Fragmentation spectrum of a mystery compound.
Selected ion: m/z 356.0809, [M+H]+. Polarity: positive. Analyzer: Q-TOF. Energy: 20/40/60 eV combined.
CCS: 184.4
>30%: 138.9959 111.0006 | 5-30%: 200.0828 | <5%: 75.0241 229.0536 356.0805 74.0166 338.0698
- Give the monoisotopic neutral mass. 355.0724
- State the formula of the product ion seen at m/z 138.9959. C7H4ClO+
- What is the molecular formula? C18H14ClN3O3
- IHD? 13
- Top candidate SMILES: Cc1cc(C(=O)Nc2ccccc2NC(=O)c2ccc(Cl)cc2)on1
